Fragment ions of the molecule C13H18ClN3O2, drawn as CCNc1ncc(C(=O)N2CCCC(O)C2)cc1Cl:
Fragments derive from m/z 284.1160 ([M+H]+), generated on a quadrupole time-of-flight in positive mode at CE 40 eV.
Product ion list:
82.0657 62 C5H8N+
84.0812 62 C5H10N+
87.9951 71
99.9951 41
100.0763 167 C5H10NO+
111.9952 78 C5H3ClN+
116.0268 148
127.0065 230 C5H4ClN2+
129.0220 56 C5H6ClN2+
139.9903 79 C6H3ClNO+
155.0014 999 C6H4ClN2O+
155.0377 39 C7H8ClN2+
157.0170 853 C6H6ClN2O+
183.0325 796 C8H8ClN2O+
185.0483 523 C8H10ClN2O+
238.0753 42 C11H13ClN3O+
254.0699 43 C11H13ClN3O2+
256.0850 261 C11H15ClN3O2+
282.1013 31
284.1161 409 C13H19ClN3O2+
